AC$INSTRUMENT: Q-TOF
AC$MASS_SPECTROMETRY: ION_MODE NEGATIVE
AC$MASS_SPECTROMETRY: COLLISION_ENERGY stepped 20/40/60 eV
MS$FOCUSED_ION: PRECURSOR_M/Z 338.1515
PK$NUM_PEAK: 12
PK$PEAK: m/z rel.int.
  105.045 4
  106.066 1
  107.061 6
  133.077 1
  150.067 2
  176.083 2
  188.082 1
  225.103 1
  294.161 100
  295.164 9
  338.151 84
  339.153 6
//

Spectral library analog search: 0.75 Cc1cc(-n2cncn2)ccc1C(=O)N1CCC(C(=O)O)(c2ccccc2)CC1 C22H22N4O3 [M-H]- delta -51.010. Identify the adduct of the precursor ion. [M-H]-. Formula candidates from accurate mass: C19H21N3O3 (+1.4 ppm), C15H25F3NO2P (+3.8 ppm), C14H27F2N3S2 (-7.9 ppm), C11H22FN5O6 (+9.9 ppm); 46 CHNOPSFCl formulas within 10 ppm. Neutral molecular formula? C19H21N3O3. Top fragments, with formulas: 294.161 C18H20N3O-, 107.061 C6H7N2-, 105.045 C6H5N2-. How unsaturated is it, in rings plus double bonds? 11. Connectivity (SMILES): O=C(O)c1ccccc1C1CCN(C(=O)c2n[nH]c3c2CCC3)CC1.
